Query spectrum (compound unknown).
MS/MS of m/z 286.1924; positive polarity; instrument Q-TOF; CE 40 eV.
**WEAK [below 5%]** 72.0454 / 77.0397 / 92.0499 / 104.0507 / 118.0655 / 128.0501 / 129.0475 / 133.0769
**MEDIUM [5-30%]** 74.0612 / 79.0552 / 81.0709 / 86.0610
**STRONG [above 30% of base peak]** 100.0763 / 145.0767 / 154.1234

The [M+H]+ assignment implies a neutral mass of 286.1924 - 1.0073 = 285.1851 Da.
Searched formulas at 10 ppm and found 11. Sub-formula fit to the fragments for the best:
C14H24FN3O2 -0.5 ppm, 58%
C15H28NO2P -2.3 ppm, 58%
C16H28ClNO -2.9 ppm, 57%
C17H23N3O +3.5 ppm, 96%
Given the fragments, C17H23N3O is the most plausible formula (+3.5 ppm; RDBE 8).
Consistent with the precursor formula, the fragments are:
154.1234 C9H16NO+, loss of C8H8N2
145.0767 C9H9N2+, loss of C8H15NO
100.0763 C5H10NO+, loss of C12H14N2; methylene-morpholinium
86.0610 C4H8NO+, loss of C13H16N2
81.0709 C6H9+, loss of C11H15N3O
It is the C17H23N3O compound drawn as Cn1c(CN2CCOCC2C2CCC2)nc2ccccc21.
